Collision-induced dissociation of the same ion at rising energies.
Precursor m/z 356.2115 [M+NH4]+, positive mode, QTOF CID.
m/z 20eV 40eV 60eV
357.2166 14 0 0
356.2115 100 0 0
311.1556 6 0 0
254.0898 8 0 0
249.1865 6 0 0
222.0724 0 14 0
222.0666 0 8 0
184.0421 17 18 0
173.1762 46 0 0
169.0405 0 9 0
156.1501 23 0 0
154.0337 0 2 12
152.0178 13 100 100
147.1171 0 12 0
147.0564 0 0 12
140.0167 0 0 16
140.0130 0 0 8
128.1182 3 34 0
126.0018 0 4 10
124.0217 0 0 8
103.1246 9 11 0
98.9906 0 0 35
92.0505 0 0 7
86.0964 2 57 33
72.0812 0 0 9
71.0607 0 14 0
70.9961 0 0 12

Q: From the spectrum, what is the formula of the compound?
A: C16H26N4O2S
Q: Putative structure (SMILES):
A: C1(S(C)(=O)=O)CCCCC1NC1CCCN(c2cccnn2)C1
